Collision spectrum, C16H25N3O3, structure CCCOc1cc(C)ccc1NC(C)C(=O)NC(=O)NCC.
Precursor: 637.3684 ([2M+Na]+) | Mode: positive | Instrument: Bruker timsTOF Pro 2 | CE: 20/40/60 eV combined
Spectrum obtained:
192.140 2 C12H18NO+
214.120 20 C12H17NNaO+
285.121 47 C14H18N2NaO3+
330.179 100 C16H25N3NaO3+
Collision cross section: 271.5
